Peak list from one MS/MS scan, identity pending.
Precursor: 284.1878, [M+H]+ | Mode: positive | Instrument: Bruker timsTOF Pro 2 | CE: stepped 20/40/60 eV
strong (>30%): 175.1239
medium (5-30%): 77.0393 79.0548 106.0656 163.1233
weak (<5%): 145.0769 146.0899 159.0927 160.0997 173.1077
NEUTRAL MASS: 283.1797
PRECURSOR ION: C16H22N5+
FORMULA: C16H21N5
SMILES: Cc1ccnc(NCc2ccc(C)nc2N2CCCC2)n1
